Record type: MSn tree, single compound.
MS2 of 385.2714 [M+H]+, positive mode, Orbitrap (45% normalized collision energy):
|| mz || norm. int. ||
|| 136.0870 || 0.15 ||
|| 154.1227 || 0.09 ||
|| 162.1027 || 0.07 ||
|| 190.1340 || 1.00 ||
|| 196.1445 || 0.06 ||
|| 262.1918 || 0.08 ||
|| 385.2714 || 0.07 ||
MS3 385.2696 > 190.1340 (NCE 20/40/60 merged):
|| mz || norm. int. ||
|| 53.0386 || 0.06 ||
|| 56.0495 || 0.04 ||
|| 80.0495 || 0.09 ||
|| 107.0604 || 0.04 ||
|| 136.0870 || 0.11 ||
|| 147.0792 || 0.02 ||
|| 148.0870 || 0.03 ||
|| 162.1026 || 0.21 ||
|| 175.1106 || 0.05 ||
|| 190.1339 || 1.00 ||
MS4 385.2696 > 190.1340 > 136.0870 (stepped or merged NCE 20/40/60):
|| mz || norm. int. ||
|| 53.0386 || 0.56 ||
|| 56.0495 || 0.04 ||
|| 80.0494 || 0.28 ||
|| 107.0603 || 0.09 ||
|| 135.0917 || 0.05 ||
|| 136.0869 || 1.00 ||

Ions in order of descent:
C21H33N6O+ -(C10H17N3O)-> C11H16N3+ -(C4H6)-> C7H10N3+
Formula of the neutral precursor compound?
C21H32N6O
Compound:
2-tert-butyl-N-[1-(6-ethylpyrimidin-4-yl)piperidin-3-yl]-6-(methoxymethyl)pyrimidin-4-amine
Predicted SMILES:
CCc1cc(N2CCCC(Nc3cc(COC)nc(C(C)(C)C)n3)C2)ncn1
